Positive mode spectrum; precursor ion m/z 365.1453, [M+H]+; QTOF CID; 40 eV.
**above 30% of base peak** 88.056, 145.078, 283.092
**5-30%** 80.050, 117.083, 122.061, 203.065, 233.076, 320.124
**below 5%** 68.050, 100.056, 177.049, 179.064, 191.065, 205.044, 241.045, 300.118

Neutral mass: 364.1369. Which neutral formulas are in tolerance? C17H21FN4O2S (+3.0 ppm), C20H26ClO2P (+5.8 ppm), C11H24Cl2F2N6O (+6.5 ppm), C10H22F2N4O8 (-7.0 ppm); 98 CHNOPSFCl formulas within 10 ppm. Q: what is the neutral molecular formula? C17H21FN4O2S. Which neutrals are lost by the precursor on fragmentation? CH3NO (formamide (or NH3 + CO)) to 320.124. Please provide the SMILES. N#Cc1c(NC(=O)CCN2CC(F)CC2C(N)=O)sc2c1CCCC2.
